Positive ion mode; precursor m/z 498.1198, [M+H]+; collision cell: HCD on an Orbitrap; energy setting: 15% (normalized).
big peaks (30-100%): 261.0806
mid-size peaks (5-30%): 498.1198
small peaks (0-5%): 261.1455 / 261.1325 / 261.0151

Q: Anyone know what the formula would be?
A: C22H23N7OS3
Q: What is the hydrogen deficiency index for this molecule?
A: 15
Q: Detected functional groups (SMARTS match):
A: amide, aniline nitrogen, thioether, benzene ring
Q: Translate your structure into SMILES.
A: CCn1c(SCC(=O)Nc2nnc(SCc3cccc(C)c3)s2)nnc1-c1ccc(N)cc1
